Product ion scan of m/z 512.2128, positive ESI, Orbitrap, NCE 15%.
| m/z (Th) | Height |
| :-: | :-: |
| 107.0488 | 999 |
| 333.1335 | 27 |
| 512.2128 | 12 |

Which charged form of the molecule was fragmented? [M+NH4]+
Which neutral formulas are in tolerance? C24H30O11 (+0.3 ppm), C19H39ClO8S2 (+3.0 ppm), C14H31FN6O10S (-3.4 ppm); 180 CHNOPSFCl formulas within 5 ppm
Top-ranked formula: C24H30O11
What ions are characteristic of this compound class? 107.0488 = hydroxybenzyl
SMILES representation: O1C(CO)C(O)C(O)C(O)C1Oc1ccc(COC(=O)C(O)(Cc2ccc(O)cc2)C(C)O)cc1
Proposed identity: challenge-204
